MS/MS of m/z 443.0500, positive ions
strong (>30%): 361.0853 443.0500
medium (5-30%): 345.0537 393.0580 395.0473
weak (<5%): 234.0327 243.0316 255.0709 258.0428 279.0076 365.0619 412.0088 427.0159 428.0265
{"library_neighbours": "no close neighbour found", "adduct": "[M+H]+", "formula": "C21H16Cl2N4OS", "precursor_ion": "C21H17Cl2N4OS+", "class": "Pyridines and derivatives / Phenylpyridines", "smiles": "CSc1cccc(Nc2ncc3cc(-c4c(Cl)cccc4Cl)c(=O)n(C)c3n2)c1", "instrument": "Orbitrap ID-X", "collision_energy": "stepped or merged NCE 20/60"}
